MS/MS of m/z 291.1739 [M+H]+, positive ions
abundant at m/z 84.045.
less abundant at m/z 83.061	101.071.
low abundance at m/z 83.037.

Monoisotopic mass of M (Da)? 290.1664. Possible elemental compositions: C11H20F2N6O (-0.1 ppm), C13H26N2O3S (+0.7 ppm), C18H23FO2 (-5.5 ppm), C14H27O4P (+6.6 ppm), C15H24F2O3 (-9.4 ppm); 15 CHNOPSFCl formulas within 10 ppm. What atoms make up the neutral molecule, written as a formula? C13H26N2O3S. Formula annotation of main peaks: 101.071 C4H9N2O+, 84.045 C4H6NO+, 83.061 C4H7N2+. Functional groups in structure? lactam, sulfonamide. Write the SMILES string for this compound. CC(C)(C)CS(=O)(=O)NC1CC(=O)N(C(C)(C)C)C1. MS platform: Bruker timsTOF Pro 2. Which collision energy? 60 eV. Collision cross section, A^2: 168.1.
